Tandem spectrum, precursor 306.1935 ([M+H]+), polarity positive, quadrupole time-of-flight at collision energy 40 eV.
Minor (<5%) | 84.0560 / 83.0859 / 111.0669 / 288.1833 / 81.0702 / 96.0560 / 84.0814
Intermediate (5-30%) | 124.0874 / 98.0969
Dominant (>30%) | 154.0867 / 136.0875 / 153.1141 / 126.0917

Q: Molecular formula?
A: C15H23N5O2
Q: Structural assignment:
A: Cc1nnc(CNC(=O)CC2CCCCNC2=O)n1C1CC1
